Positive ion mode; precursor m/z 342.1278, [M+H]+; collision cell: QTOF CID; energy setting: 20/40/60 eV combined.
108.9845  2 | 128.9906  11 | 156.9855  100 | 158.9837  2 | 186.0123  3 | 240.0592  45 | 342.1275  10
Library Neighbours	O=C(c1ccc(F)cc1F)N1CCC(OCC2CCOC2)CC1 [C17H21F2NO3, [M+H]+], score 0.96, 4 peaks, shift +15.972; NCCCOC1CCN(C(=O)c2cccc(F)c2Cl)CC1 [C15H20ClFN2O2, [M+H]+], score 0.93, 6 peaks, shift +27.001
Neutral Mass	341.1194
Formula	C17H21ClFNO3
Rdbe	7
Smiles	C1CN(C(=O)c2c(F)cccc2Cl)CCC1OCC1CCCO1
